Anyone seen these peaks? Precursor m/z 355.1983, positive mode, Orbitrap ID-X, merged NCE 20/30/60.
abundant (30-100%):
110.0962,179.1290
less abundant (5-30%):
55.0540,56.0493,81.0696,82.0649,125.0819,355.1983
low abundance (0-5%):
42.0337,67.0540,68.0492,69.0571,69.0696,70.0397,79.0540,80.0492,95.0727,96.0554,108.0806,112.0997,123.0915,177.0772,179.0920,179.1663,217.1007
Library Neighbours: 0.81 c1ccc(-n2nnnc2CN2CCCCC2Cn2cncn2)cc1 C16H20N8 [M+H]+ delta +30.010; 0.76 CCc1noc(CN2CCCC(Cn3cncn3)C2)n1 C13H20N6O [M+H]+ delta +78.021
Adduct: [M+H]+
Formula: C17H22N8O
Smiles: Cn1cc(-c2cnc(OC3CCN(CCn4nccn4)CC3)nc2)cn1
